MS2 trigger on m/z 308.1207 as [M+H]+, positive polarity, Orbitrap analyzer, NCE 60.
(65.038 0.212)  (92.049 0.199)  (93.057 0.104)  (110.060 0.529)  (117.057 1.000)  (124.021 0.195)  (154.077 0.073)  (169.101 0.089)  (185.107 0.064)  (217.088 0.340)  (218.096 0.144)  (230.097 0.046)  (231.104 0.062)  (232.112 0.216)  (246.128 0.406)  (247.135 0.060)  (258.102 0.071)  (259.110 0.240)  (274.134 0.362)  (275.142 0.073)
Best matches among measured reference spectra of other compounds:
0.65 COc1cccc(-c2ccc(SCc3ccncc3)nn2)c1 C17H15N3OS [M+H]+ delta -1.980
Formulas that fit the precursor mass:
C9H21Cl2F2N5 (-2.6 ppm), C12H19ClF5N (+2.6 ppm), C18H17N3S (-2.9 ppm); 21 CHNOPSFCl formulas within 5 ppm
What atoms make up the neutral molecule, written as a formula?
C18H17N3S
Q: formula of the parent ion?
C18H18N3S+
Assigned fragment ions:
185.107 C12H13N2+; 124.021 C6H6NS+; 93.057 C6H7N+; 92.049 C6H6N+
Structural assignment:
CCc1ccc(-c2ccc(SCc3ccccn3)nn2)cc1
